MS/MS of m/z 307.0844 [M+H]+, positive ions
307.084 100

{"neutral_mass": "306.0771", "candidate_formulas": "C15H15ClN2O3 (0.0 ppm), C12H19Cl2F3O (+2.0 ppm), C7H19ClN4O5S (+2.1 ppm), C8H21Cl2N4O2P (-2.6 ppm), C11H16FN2O5P (-3.1 ppm); 30 CHNOPSFCl formulas within 5 ppm", "formula": "C15H15ClN2O3", "instrument": "Orbitrap ID-X", "collision_energy": "15% (normalized)"}
